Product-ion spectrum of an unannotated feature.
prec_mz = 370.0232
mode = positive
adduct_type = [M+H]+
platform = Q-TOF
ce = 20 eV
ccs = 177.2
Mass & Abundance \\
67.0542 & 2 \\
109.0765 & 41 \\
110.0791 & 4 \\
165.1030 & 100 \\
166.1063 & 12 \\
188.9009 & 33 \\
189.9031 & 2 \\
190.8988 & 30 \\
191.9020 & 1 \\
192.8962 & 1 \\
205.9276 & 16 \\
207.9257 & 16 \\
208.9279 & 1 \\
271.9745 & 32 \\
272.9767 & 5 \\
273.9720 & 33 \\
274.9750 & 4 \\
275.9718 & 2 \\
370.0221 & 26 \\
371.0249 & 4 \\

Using [M+H]+, the arithmetic 370.0232 - 1.0073 gives 369.0159 Da for M.
Elemental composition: C14H16BrN3O2S, +3.4 ppm, RDBE 8.
Main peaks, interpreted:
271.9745 C10H11BrNOS+, loss of C4H6N2O
205.9276 C5H5BrNOS+, loss of C9H12N2O
188.9009 C5H2BrOS+, loss of C9H15N3O
165.1030 C9H13N2O+, loss of C5H4BrNOS
109.0765 C6H9N2+, loss of C8H8BrNO2S
Each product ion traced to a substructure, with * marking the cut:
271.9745 *C1(NC(=O)c2csc(Br)c2)CCCC1
205.9276 *NC(=O)c1csc(Br)c1
188.9009 *C(=O)c1csc(Br)c1
165.1030 *C1(c2noc(CC)n2)CCCC1
Assigned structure CCc1nc(C2(NC(=O)c3csc(Br)c3)CCCC2)no1; molecular formula C14H16BrN3O2S.
